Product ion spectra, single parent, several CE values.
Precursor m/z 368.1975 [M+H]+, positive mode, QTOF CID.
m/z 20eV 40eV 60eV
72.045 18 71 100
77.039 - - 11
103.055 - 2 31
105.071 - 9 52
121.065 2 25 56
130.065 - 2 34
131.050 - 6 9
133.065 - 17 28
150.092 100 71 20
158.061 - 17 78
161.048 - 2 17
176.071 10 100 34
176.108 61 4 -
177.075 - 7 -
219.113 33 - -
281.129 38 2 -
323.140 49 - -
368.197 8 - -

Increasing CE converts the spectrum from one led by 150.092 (C9H12NO+) to one led by 72.045 (C3H6NO+).
{"fragments": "323.140 C19H19N2O3+; 281.129 C17H17N2O2+; 219.113 C12H15N2O2+; 176.108 C11H14NO+; 176.071 C10H10NO2+; 161.048 C9H7NO2+; 158.061 C10H8NO+; 150.092 C9H12NO+", "formula": "C21H25N3O3", "smiles": "CN(C)C(=O)CC(NC(=O)N1CCc2ccc(O)cc2C1)c1ccccc1"}
